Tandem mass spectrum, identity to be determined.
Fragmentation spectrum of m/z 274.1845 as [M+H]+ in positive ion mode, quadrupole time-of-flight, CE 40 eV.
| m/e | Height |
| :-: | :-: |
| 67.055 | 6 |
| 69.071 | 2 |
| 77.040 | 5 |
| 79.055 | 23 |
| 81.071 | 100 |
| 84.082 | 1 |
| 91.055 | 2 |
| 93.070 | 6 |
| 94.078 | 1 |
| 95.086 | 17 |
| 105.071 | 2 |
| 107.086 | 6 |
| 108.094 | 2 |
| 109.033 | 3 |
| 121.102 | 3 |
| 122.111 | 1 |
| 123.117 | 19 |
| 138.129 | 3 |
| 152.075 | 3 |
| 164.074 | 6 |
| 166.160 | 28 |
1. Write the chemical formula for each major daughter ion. 166.160 C11H20N+, 164.074 C6H14NO2S+, 123.117 C9H15+, 107.086 C8H11+, 95.086 C7H11+, 93.070 C7H9+, 81.071 C6H9+, 79.055 C6H7+
2. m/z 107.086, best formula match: C8H11+
3. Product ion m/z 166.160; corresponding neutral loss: C3H8O2S
4. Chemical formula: C14H27NO2S
5. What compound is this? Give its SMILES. C(C)S(=O)(=O)CCN(C)CC1C(C)=CCCC1C
